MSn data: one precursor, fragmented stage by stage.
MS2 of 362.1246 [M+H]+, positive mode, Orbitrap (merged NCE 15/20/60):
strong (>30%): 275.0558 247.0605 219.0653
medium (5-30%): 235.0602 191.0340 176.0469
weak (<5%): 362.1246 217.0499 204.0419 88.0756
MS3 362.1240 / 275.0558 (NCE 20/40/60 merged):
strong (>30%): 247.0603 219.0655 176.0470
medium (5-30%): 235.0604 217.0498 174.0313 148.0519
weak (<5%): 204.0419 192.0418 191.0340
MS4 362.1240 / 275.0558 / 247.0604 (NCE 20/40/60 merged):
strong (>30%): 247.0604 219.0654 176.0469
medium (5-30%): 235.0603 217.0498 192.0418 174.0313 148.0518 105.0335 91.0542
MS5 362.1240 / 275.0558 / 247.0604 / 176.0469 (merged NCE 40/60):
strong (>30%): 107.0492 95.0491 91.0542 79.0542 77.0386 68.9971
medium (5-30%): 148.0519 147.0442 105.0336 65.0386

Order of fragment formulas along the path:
C18H20NO7+, minus C4H9NO gives C14H11O6+, minus CO gives C13H11O5+, minus C3H3O2 gives C10H8O3+
Question: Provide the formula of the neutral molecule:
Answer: C18H19NO7
Question: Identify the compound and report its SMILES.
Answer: COc1cc2c(C)c(CC(=O)N3CCOCC3)c(=O)oc2c(C=O)c1O
